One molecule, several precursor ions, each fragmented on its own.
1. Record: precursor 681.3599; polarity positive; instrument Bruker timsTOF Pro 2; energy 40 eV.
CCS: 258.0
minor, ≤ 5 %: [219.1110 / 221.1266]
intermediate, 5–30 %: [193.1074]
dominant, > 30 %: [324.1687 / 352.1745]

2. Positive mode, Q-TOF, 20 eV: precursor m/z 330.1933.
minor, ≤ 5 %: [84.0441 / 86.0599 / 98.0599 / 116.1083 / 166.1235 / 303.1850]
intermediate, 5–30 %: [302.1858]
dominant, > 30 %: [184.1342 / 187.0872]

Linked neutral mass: 329.1853 from 681.3599 as [2M+Na]+, 329.1860 from 330.1933 as [M+H]+
Q: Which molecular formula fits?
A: C17H23N5O2
Q: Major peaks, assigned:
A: from the [M+H]+ precursor, 184.1342 C10H18NO2+, 116.1083 C6H14NO+
Q: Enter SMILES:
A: CC(C)(O)C1CN(C(=O)CCCn2nnc(-c3ccccc3)n2)C1
Q: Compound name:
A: 1-[3-(2-hydroxypropan-2-yl)azetidin-1-yl]-4-(5-phenyl-2H-1,2,3,4-tetrazol-2-yl)butan-1-one
